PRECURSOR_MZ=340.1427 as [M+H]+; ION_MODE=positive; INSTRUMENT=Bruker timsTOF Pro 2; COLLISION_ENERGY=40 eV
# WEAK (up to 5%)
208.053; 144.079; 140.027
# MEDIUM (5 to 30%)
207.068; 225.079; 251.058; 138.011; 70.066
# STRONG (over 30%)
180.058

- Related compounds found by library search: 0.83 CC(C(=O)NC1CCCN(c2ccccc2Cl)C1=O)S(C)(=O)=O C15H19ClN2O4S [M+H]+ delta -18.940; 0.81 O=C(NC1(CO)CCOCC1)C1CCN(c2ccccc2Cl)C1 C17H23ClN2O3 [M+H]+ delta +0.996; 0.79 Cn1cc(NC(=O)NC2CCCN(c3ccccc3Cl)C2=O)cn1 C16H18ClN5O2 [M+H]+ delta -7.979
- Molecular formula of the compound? C16H22ClN3O3
- Formula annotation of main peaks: 251.058 C12H12ClN2O2+; 225.079 C11H14ClN2O+; 208.053 C11H11ClNO+; 207.068 C11H12ClN2+; 180.058 C10H11ClN+; 138.011 C7H5ClN+; 70.066 C4H8N+
- Functional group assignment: lactam, alcohol, urea, benzene ring, aryl chloride
- What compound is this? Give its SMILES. CCC(CO)NC(=O)NC1CCCN(c2ccccc2Cl)C1=O
- Library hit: 1-[1-(2-chlorophenyl)-2-oxopiperidin-3-yl]-3-[(2R)-1-hydroxybutan-2-yl]urea
